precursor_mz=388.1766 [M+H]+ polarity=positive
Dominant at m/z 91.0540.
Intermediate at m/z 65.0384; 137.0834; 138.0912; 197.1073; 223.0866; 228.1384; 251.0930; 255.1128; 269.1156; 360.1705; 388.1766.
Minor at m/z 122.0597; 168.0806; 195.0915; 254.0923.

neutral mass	387.1695
candidate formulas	C22H21N5O2 (-0.5 ppm), C14H31ClN3O5P (+0.9 ppm), C16H32Cl2FN3S (+3.9 ppm); 40 CHNOPSFCl formulas within 5 ppm
formula	C22H21N5O2
groups	amide; methoxy; benzene ring
smiles	COc1ccc(C)cc1NC(=O)c1nnn(Cc2ccccc2)c1-n1cccc1
name	1-benzyl-N-(2-methoxy-5-methylphenyl)-5-(1H-pyrrol-1-yl)-1H-1,2,3-triazole-4-carboxamide
instrument	Orbitrap ID-X, MSn scans merged into one pseudo-MS2
collision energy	NCE 15/20/40/60 merged
